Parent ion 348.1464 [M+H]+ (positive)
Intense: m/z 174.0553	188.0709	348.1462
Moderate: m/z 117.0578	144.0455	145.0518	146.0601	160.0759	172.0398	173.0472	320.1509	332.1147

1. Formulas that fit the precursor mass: C12H22F4N3O2P (+1.6 ppm), C19H17N5O2 (+2.6 ppm), C15H22FNO7 (+3.1 ppm), C15H23ClFN3O3 (-6.0 ppm), C12H22FN7S2 (+8.4 ppm); 63 CHNOPSFCl formulas within 10 ppm
2. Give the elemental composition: C19H17N5O2
3. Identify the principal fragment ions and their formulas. 188.0709 C11H10NO2+; 174.0553 C10H8NO2+; 160.0759 C10H10NO+
4. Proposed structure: CC1(C)C(=O)Nc2ccc(C(=O)Nc3ccc(-n4cncn4)cc3)cc21
5. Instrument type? Bruker timsTOF Pro 2
6. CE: 20/40/60 eV combined
7. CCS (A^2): 203.6
